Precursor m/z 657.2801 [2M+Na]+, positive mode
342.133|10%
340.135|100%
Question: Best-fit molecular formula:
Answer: C18H23NO2S
Question: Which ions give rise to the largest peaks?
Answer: 340.135 C18H23NNaO2S+
Question: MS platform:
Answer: Bruker timsTOF Pro 2
Question: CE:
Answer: 40 eV
Question: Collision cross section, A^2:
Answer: 246.2
